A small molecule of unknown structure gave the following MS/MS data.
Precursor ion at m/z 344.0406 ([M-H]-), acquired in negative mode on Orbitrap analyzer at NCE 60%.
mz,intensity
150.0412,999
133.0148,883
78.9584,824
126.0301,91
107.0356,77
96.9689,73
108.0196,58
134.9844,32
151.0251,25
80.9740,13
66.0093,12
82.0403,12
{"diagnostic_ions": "78.9584 = metaphosphate", "formula": "C10H12N5O7P", "smiles": "NC1=NC(=O)C2N=CN(C3OC4COP(=O)(O)OC4C3O)C2=N1"}
